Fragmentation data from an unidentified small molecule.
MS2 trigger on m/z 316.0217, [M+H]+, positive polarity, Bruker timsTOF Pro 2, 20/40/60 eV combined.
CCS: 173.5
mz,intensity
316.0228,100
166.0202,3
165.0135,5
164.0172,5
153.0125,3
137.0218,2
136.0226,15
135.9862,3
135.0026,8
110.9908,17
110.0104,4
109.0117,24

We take [M+H]+, so the intact neutral weighs 316.0217 - 1.0073 = 315.0144 Da.
Searched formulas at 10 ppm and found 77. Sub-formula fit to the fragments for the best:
C7H6F4N5O3P 0.0 ppm, 100%
C11H10FN3O3S2 -1.1 ppm, 100%
C10H6FN3O8 +1.7 ppm, 100%
C14H9N3O2S2 +2.6 ppm, 100%
Fragment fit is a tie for C14H9N3O2S2 and C10H6FN3O8. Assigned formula C14H9N3O2S2 (+2.6 ppm, RDBE 12).
Working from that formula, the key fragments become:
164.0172 C8H6NOS+, loss of C6H4N2OS
153.0125 C6H5N2OS+, loss of C8H5NOS
136.0226 C7H6NS+, loss of C7H4N2O2S
135.9862 C6H2NOS+, loss of C8H8N2OS
135.0026 C6H3N2S+, loss of C8H7NO2S
This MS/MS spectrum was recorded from O=c1c2sccc2ncn1Cc1cc(-c2cccs2)on1, which has the formula C14H9N3O2S2.
